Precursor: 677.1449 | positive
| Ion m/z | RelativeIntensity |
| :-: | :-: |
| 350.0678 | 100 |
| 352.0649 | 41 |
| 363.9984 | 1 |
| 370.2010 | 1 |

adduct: [2M+Na]+
formula: C17H14ClN3O2
instrument: Bruker timsTOF Pro 2
collision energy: 20/40/60 eV combined
ccs: 258.8
